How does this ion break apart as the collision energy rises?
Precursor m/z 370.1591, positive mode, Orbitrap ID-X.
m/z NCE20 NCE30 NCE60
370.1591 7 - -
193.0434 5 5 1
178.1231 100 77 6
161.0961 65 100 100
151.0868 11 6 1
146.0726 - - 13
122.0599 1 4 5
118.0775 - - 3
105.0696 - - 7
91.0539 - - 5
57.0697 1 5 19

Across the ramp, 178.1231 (C11H16NO+) is the base peak at the low end and 161.0961 (C11H13O+) at the high end.
Question: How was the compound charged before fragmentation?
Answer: [M+H]+
Question: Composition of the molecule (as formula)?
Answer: C20H23N3O2S
Question: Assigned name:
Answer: Tenovin-1
Question: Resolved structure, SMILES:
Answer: N(C(=S)NC(=O)c1ccc(C(C)(C)C)cc1)c1ccc(NC(C)=O)cc1
